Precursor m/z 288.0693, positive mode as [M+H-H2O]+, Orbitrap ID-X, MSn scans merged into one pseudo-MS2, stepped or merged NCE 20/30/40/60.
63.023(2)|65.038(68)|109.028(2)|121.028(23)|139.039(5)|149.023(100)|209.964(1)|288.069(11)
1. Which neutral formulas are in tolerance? C15H15NO4S (+1.3 ppm), C12H16FNO5S (-2.4 ppm), C10H10F3N5O3 (-3.2 ppm); 26 CHNOPSFCl formulas within 5 ppm
2. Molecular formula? C15H15NO4S
3. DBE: 9
4. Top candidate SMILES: CC(O)(CNC(=O)c1ccc2c(c1)OCO2)c1cccs1
